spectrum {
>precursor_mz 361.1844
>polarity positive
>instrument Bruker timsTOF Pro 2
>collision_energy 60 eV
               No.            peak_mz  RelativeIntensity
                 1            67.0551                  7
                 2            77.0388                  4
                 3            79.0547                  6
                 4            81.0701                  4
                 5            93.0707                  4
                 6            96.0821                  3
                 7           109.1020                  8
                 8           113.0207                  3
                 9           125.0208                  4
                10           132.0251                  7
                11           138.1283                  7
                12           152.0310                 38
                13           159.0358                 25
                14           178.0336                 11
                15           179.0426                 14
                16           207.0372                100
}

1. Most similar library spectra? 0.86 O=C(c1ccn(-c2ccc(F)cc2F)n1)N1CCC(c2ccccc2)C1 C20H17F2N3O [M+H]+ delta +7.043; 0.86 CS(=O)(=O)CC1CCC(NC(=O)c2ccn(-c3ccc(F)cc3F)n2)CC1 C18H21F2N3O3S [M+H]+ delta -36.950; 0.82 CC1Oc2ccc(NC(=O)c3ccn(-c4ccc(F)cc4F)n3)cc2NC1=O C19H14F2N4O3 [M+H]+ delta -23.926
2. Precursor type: [M+H]+
3. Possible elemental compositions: C19H22F2N4O (+2.7 ppm), C11H21FN10O3 (-3.0 ppm), C13H27F3N4O2S (-9.9 ppm); 59 CHNOPSFCl formulas within 10 ppm
4. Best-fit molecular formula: C19H22F2N4O
5. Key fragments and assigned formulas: 207.0372 C10H5F2N2O+, 179.0426 C9H5F2N2+, 159.0358 C9H4FN2+
6. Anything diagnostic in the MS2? 77.0388 = phenyl
7. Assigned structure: O=C(NC1CCC2CNCCC2C1)c1ccn(-c2ccc(F)cc2F)n1
